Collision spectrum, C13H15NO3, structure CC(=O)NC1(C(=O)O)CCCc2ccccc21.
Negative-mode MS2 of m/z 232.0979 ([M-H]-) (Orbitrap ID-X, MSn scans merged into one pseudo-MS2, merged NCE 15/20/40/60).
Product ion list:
MZ 40.0191 INT 4
MZ 41.0030 INT 6
MZ 41.9982 INT 28
MZ 52.0191 INT 3
MZ 57.0344 INT 3
MZ 58.0295 INT 64
MZ 66.0347 INT 2
MZ 91.0552 INT 10
MZ 112.0192 INT 4
MZ 116.0504 INT 36
MZ 142.0660 INT 6
MZ 144.0818 INT 13
MZ 168.0818 INT 7
MZ 186.0922 INT 100
MZ 188.1077 INT 34
